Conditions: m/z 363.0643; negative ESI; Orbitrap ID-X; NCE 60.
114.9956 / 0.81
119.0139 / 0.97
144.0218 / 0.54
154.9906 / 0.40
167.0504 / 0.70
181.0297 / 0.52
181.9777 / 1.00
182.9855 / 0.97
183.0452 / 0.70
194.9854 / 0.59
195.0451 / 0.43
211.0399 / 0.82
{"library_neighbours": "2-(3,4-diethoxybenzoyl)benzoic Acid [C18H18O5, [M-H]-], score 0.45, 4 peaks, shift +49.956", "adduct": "[M-H]-", "candidate_formulas": "C18H17ClO6 (+0.6 ppm), C16H17Cl2F3N2 (-1.4 ppm), C14H21ClF4S2 (+1.8 ppm), C12H12N8O4S (+3.7 ppm); 77 CHNOPSFCl formulas within 5 ppm", "formula": "C18H17ClO6", "precursor_ion": "C18H16ClO6-", "rdbe": "10", "class": "Benzoic acids and derivatives", "np_class": "Polyketides; Macrolides; Zearalenones", "name": "radicicol", "smiles": "O1C2C=CC=CC(=O)Cc3c(Cl)c(O)cc(O)c3C(=O)OC(C)CC12", "reported_from": "Metacordyceps chlamydosporia, Neocosmospora tenuicristata and others"}
